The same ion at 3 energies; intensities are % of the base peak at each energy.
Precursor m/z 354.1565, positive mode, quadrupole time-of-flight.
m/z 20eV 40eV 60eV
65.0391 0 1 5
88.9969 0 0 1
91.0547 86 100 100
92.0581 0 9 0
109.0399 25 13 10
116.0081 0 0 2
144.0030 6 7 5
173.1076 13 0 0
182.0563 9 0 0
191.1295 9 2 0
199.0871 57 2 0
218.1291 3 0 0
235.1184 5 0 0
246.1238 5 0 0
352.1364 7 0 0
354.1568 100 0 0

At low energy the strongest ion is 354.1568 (C18H20N5O3+), but at high energy 91.0547 (C7H7+) outgrows it.
1. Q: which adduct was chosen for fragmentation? [M+H]+
2. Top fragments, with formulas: 199.0871 C12H11N2O+, 173.1076 C11H13N2+, 109.0399 C5H5N2O+, 91.0547 C7H7+
3. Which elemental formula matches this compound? C18H19N5O3
4. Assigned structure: Cc1c(C(=O)N2CCOCC2c2ncon2)cnn1Cc1ccccc1
